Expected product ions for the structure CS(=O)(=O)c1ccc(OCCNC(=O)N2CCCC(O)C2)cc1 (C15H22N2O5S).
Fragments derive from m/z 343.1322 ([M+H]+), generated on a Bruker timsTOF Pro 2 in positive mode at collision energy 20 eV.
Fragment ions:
> 343.133[61]
> 325.123[56]
> 216.070[50]
> 128.071[82]
> 110.060[4]
> 102.092[53]
> 84.081[100]
Collision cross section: 169.2
